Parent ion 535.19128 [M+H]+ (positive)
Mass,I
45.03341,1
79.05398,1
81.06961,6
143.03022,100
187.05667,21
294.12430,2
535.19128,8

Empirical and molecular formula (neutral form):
C27H24F2N6O4
What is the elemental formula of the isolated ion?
C27H25F2N6O4+
Note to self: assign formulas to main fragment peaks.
187.05667 C9H9F2O2+; 143.03022 C7H5F2O+
Proposed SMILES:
Fc1cc(OCCO)cc(F)c1Cn1nc(-c2ncc(OC)c(Nc3ccncc3OC)n2)c2ccccc21
Which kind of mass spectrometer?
Orbitrap ID-X
Collision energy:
merged NCE 20/45/60
